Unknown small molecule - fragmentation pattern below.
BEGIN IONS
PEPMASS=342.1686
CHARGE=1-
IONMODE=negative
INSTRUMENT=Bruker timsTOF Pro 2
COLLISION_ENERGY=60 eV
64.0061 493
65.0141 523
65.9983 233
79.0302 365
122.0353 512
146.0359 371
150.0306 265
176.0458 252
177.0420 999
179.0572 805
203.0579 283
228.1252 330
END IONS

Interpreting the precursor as [M-H]- gives M = 342.1686 + 1.0073, i.e. 343.1759 Da.
39 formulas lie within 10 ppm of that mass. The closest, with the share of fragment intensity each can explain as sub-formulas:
C16H21N7O2 +0.6 ppm, 100%
C11H24F3N7S -2.1 ppm, 96%
C13H22FN7O3 -2.7 ppm, 100%
C14H26N5O3P -4.2 ppm, 94%
Equal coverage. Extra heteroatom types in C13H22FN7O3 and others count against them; C16H21N7O2 stands (+0.6 ppm, RDBE 10).
Interpreting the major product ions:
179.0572 C7H7N4O2-, loss of C9H13N3
177.0420 C7H5N4O2-, loss of C9H15N3
146.0359 C7H4N3O-, loss of C9H16N4O
122.0353 C5H4N3O-, loss of C11H16N4O
79.0302 C4H3N2-, loss of C12H17N5O2
65.0141 C3HN2-, loss of C13H19N5O2
64.0061 C3N2-, loss of C13H20N5O2
Match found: C16H21N7O2 / CC(C)c1nnc2n1CC(Nc1c(C#N)c(=O)n(C)c(=O)n1C)CC2
